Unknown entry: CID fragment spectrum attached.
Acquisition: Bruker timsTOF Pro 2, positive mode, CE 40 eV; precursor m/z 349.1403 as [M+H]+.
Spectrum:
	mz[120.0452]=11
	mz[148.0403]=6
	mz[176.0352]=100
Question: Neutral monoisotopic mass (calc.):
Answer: 348.1321
Question: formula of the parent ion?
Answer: C17H21N2O6+
Question: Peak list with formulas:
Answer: 176.0352 C9H6NO3+; 148.0403 C8H6NO2+; 120.0452 C7H6NO+
Question: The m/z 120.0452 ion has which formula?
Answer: C7H6NO+
Question: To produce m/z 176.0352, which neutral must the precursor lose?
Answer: C8H15NO3
Question: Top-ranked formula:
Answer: C17H20N2O6
Question: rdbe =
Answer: 9
Question: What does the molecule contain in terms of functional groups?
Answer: ester; amide; alcohol; methoxy; benzene ring; piperidine
Question: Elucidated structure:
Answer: COC(=O)C(O)C1CCN(C(=O)c2cccc3c2oc(=O)n3C)CC1
